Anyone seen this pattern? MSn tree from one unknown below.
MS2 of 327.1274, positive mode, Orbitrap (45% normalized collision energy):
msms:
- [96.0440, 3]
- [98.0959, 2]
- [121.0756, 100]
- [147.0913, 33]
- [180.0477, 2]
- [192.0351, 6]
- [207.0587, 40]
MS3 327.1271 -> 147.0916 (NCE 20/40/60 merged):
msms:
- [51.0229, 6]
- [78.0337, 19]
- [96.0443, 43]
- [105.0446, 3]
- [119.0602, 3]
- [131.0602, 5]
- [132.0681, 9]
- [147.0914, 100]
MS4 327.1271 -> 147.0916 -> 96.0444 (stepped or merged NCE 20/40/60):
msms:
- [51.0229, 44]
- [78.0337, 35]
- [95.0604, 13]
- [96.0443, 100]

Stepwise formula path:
C17H19N4OS+ -(C8H8N2OS)-> C9H11N2+
adduct	[M+H]+
formula	C17H18N4OS
smiles	COc1ccc2sc(N3CCN(c4ccccn4)CC3)nc2c1
name	5-methoxy-2-[4-(pyridin-2-yl)piperazin-1-yl]-1,3-benzothiazole
